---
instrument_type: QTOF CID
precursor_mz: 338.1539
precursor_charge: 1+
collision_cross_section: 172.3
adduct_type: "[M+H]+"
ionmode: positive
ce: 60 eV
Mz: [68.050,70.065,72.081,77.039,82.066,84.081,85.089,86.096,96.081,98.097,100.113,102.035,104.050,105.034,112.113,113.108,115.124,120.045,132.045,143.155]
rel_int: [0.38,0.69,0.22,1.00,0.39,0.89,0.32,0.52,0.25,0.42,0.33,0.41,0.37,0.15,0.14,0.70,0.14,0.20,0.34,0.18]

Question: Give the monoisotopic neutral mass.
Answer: 337.1460
Question: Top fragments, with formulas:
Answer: 113.108 C6H13N2+, 84.081 C5H10N+, 77.039 C6H5+
Question: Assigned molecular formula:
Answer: C16H23N3O3S
Question: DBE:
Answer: 7
Question: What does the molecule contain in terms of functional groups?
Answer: tertiary amine; sulfonamide; benzene ring
Question: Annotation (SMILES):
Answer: CCCN1CCCN(S(=O)(=O)Cc2noc3ccccc23)CC1
